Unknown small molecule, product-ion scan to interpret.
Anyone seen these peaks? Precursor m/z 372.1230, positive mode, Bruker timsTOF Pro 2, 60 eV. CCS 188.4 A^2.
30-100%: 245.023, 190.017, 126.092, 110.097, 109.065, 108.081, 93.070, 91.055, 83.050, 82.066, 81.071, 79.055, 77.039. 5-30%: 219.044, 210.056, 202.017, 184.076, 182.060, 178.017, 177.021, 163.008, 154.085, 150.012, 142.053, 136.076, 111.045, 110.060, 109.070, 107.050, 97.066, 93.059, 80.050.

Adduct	[M+H]+
Formula	C18H18ClN5O2
Smiles	N#Cc1cc(Cl)ccc1-n1ccc(NC(=O)N2CCC3CCC(O)C32)n1
